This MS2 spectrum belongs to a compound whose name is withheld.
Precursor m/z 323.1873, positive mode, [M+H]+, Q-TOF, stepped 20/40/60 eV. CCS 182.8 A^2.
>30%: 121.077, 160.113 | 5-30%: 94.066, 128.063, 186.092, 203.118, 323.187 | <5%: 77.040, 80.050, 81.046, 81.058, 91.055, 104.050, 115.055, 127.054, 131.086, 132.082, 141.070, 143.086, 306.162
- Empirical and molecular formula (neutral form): C19H22N4O
- What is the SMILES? C1CCc2cn[nH]c2C1NC(=O)N1CCC=C(c2ccccc2)C1
- Substance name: 5-phenyl-N-(4,5,6,7-tetrahydro-1H-indazol-7-yl)-1,2,3,6-tetrahydropyridine-1-carboxamide
